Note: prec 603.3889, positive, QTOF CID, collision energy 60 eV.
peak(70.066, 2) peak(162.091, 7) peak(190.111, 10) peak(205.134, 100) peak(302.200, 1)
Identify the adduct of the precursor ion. [2M+H]+
Assigned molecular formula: C16H23N5O
Major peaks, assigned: 205.134 C12H17N2O+; 162.091 C10H12NO+
Q: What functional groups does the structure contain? methoxy, tertiary amine, aniline nitrogen, benzene ring, piperazine
Compound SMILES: c1(N2CCN(Cc3nnc(C)n3C)CC2)cccc(OC)c1
